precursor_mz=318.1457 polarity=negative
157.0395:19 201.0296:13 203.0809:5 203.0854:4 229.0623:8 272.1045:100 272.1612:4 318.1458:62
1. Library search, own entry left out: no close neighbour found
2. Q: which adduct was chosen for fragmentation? [M-H]-
3. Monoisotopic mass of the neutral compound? 319.1532
4. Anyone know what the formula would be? C16H21N3O4
5. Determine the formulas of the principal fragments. 272.1045 C14H14N3O3-, 201.0296 C10H5N2O3-, 157.0395 C9H5N2O-
6. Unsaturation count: 8
7. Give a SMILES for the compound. CCOC(=O)c1[nH]c2ccccc2c1NC(=O)N(CC)CCO
8. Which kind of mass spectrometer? Bruker timsTOF Pro 2
9. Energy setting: 20 eV
10. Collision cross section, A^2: 175.6
